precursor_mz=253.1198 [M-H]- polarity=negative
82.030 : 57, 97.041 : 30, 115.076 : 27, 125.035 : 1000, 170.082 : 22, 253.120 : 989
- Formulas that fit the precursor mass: C12H18N2O4 (+1.7 ppm), C7H19ClN6O2 (+5.0 ppm), C11H23ClO4 (-5.6 ppm), C13H19FN2S (+7.0 ppm), C12H21ClF2O (+8.6 ppm); 15 CHNOPSFCl formulas within 10 ppm
- Elemental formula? C12H18N2O4
- Canonical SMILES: Cc1ocnc1C(=O)NCC(CC(C)C)C(=O)O
- MS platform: Bruker timsTOF Pro 2
- Energy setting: 20/40/60 eV combined
- Collision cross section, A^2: 163.5
